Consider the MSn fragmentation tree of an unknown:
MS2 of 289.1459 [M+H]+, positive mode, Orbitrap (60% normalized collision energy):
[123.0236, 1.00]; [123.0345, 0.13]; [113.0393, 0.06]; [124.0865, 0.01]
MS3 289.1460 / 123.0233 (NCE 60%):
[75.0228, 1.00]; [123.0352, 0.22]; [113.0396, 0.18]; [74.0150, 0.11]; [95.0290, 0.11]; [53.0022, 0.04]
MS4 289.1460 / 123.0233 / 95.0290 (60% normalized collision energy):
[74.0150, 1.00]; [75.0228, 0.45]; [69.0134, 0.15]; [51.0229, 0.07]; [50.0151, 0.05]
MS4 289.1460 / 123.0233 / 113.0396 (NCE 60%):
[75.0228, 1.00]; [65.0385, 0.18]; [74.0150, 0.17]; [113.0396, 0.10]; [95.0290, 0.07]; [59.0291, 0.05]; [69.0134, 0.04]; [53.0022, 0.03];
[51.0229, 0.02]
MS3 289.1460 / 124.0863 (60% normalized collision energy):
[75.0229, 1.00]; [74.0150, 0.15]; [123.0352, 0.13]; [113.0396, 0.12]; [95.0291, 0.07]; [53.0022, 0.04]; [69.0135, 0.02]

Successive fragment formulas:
C15H18FN4O+, minus C9H8FNO gives C6H10N3+
- State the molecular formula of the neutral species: C15H17FN4O
- Structure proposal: Cn1ccnc1N1CCN(C(=O)c2ccc(F)cc2)CC1
